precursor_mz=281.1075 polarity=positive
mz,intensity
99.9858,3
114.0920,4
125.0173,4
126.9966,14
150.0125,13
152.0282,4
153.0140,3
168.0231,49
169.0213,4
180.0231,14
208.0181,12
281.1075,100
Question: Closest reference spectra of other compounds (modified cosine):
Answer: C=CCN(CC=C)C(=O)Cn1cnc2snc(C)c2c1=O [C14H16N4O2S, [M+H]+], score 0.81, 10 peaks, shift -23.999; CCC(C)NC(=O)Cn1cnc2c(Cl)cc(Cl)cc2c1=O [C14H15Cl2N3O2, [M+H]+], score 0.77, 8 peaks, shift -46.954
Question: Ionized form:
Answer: [M+H]+
Question: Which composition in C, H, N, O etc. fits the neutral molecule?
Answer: C12H16N4O2S
Question: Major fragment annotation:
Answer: 208.0181 C8H6N3O2S+; 180.0231 C7H6N3OS+; 168.0231 C6H6N3OS+; 152.0282 C6H6N3S+; 150.0125 C6H4N3S+; 114.0920 C6H12NO+
Question: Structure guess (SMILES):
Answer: CCC(C)NC(=O)Cn1cnc2snc(C)c2c1=O
Question: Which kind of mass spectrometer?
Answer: Bruker timsTOF Pro 2
Question: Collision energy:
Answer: stepped 20/40/60 eV
Question: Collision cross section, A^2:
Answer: 168.9
